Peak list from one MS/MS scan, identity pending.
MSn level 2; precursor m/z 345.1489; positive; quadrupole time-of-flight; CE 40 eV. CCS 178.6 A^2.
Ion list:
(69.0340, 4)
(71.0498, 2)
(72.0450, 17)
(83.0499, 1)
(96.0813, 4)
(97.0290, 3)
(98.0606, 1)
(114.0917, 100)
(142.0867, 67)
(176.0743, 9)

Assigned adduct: [M+H]+. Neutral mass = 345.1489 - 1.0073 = 344.1416 Da.
Formula: C15H24N2O5S, +3.0 ppm, RDBE 5 (one of 69 candidates at 10 ppm).
Key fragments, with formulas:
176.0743 C7H14NO2S+, loss of C8H11NO3
142.0867 C7H12NO2+, loss of C8H13NO3S
114.0917 C6H12NO+, loss of C9H13NO4S
96.0813 C6H10N+, loss of C9H15NO5S
72.0450 C3H6NO+, loss of C12H19NO4S
69.0340 C4H5O+, loss of C11H20N2O4S
Likely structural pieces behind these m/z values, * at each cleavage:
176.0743 *N(C1CC1)C1CCS(=O)(=O)C1
142.0867 *C1CCC(C(=O)N(C)C)O1
114.0917 *CCC(*)C(=O)N(C)C
72.0450 *C(=O)N(C)C
Compound: (2S,5R)-N2-cyclopropyl-N2-(1,1-dioxo-1lambda6-thiolan-3-yl)-N5,N5-dimethyloxolane-2,5-dicarboxamide. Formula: C15H24N2O5S. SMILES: CN(C)C(=O)C1CCC(C(=O)N(C2CC2)C2CCS(=O)(=O)C2)O1.
